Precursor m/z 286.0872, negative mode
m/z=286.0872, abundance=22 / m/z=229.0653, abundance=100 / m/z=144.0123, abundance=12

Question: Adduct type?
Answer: [M-H]-
Question: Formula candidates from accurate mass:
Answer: C11H17N3O4S (+1.7 ppm), C14H13F4NO (+4.0 ppm), C12H10FN7O (+4.8 ppm); 21 CHNOPSFCl formulas within 5 ppm
Question: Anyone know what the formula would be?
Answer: C11H17N3O4S
Question: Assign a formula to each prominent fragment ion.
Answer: 229.0653 C9H13N2O3S-; 144.0123 C5H6NO2S-
Question: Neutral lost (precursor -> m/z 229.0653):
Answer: C2H3NO
Question: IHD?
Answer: 5
Question: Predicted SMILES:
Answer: CNC(=O)c1cc(S(=O)(=O)N2CC(CO)C2)cn1C
Question: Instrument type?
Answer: Orbitrap ID-X
Question: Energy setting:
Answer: NCE 20%
